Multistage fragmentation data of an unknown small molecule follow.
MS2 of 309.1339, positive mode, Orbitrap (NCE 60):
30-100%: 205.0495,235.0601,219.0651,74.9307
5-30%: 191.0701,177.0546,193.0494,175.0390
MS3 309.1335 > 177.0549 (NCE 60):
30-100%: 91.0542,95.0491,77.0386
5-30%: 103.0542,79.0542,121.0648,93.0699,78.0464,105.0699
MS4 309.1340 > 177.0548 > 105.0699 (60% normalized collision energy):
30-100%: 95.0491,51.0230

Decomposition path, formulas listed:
C16H21O6+ -(C6H12O3)-> C10H9O3+
{"adduct": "[M+H]+", "formula": "C16H20O6", "np_class": "Shikimates and Phenylpropanoids / Coumarins", "name": "Ent-toddalolactone", "smiles": "COc1cc2oc(=O)ccc2c(OC)c1CC(O)C(C)(C)O", "main_genus": "Toddalia"}
